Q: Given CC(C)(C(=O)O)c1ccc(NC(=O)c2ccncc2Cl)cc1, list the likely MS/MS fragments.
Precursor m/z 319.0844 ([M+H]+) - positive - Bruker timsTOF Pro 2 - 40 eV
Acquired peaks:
strong (>30%): 113.003 114.011 135.081 139.990 233.048
medium (5-30%): 78.034 95.050 107.050 111.995 130.006 134.097 215.037 273.079
